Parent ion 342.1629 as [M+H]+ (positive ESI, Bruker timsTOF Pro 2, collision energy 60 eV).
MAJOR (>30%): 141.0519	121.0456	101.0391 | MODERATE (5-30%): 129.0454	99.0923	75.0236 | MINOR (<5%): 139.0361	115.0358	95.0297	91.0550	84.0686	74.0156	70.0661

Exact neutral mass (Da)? 341.1551
Determine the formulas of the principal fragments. 141.0519 C8H7F2+, 101.0391 C8H5+, 99.0923 C5H11N2+
m/z 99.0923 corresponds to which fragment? C5H11N2+
Proposed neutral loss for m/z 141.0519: C8H15N3O3
Which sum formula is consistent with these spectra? C16H21F2N3O3
Compute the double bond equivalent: 7
Please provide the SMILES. CC(c1ccc(F)cc1F)N1CCN(CC(=O)NCC(=O)O)CC1
